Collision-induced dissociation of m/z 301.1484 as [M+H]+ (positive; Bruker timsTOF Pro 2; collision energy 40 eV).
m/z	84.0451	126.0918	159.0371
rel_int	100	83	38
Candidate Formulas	C11H24O9 (-3.0 ppm), C13H18F2N4O2 (+4.5 ppm), C18H18F2N2 (-8.9 ppm); 30 CHNOPSFCl formulas within 10 ppm
Formula	C13H18F2N4O2
Smiles	CC(C)N1CC(NC(=O)c2cc(C(F)F)n(C)n2)CC1=O
